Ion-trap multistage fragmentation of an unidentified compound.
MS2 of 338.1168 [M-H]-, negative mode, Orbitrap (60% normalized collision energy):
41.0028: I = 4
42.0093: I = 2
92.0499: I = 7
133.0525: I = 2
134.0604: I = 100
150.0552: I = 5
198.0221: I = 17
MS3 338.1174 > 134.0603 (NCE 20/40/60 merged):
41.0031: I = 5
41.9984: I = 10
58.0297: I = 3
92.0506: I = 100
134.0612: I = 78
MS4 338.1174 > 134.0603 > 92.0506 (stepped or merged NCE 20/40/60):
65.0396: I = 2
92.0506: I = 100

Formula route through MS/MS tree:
C15H20N3O4S- -(C7H12N2O3S)-> C8H8NO- -(C2H2O)-> C6H6N-
What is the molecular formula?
C15H21N3O4S
Can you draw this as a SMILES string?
c1(S(=O)(=O)NNC(=O)C2CCCCC2)ccc(NC(C)=O)cc1
